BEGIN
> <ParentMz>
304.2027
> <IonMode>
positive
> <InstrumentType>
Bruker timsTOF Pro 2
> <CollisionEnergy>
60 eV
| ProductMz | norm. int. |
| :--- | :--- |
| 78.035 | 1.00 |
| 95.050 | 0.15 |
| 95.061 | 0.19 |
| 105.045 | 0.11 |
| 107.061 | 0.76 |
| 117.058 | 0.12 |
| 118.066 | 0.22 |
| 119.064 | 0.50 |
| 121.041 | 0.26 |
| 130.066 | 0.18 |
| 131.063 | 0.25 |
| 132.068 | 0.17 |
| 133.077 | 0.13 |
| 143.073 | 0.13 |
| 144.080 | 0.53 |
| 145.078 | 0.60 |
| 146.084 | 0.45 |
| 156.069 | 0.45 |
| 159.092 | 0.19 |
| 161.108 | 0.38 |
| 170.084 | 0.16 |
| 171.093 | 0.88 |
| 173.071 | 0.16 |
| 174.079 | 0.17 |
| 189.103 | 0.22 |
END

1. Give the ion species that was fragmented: [M+H]+
2. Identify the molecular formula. C17H25N3O2
3. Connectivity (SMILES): CC1CN(c2ccccn2)CC1C(=O)N(C)CC1CC(O)C1
4. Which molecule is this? (3S,4S)-N-[(3-hydroxycyclobutyl)methyl]-N,4-dimethyl-1-(pyridin-2-yl)pyrrolidine-3-carboxamide
